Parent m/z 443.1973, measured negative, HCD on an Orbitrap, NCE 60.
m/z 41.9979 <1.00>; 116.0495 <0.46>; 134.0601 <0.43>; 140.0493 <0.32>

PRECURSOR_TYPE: [M-H]-
Provide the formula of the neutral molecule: C27H28N2O4
Determine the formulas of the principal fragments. 41.9979 CNO-
Annotation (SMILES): COC(=O)C(Cc1ccccc1)NC(=O)C(Cc1ccccc1)NC(=O)c1ccc(C)cc1
